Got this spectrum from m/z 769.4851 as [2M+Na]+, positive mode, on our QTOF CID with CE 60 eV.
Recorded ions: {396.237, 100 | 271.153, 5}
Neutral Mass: 373.2478
Formula: C20H31N5O2
Fragments: 396.237 C20H31N5NaO2+, 271.153 C13H20N4NaO+
Groups: amide, urea, pyrimidine
Name: N-(cyclopentylmethyl)-4-{N-[(pyrimidin-5-yl)methyl]acetamido}azepane-1-carboxamide
Smiles: CC(=O)N(Cc1cncnc1)C1CCCN(C(=O)NCC2CCCC2)CC1
